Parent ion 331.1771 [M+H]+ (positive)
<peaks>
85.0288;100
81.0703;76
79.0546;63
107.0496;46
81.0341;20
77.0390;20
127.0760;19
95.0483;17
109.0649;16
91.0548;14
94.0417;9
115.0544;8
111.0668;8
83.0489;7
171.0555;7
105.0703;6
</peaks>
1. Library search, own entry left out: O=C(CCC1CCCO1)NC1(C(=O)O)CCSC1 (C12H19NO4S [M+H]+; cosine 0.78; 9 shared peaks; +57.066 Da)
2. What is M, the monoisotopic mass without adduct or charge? 330.1692
3. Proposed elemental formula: C17H22N4O3
4. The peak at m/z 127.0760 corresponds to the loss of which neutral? C10H12N4O
5. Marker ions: 77.0390 = phenyl
6. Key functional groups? amide, benzene ring
7. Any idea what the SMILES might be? O=C(CCC1CCCO1)NCc1nc(COc2ccccc2)n[nH]1
8. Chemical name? 3-(oxolan-2-yl)-N-{[3-(phenoxymethyl)-1H-1,2,4-triazol-5-yl]methyl}propanamide
9. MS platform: Bruker timsTOF Pro 2
10. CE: 60 eV
11. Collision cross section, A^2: 186.5
